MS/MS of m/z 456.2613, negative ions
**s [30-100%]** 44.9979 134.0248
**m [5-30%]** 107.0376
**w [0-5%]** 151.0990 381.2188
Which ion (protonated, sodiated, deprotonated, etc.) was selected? [M+HCOO]-
Neutral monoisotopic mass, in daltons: 411.2634
Which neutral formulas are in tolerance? C23H33N5O2 (-0.8 ppm), C17H39Cl2N7 (-3.2 ppm), C16H38FN7S2 (+4.1 ppm); 19 CHNOPSFCl formulas within 5 ppm
Give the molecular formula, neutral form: C23H33N5O2
Connectivity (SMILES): C(CC1CCN(c2cc(NCCC)ncn2)CC1)C(=O)Nc1ccc(OCC)cc1
Instrument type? Orbitrap ID-X
Which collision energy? 60% (normalized)
